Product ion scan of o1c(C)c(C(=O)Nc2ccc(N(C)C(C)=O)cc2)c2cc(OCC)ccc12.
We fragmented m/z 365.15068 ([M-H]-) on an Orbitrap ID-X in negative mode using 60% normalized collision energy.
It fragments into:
[133.03966]=0.02  [146.03616]=1.00(C9H6O2-)  [148.01541]=0.18  [148.06297]=0.10  [163.08641]=0.03(C9H11N2O-)
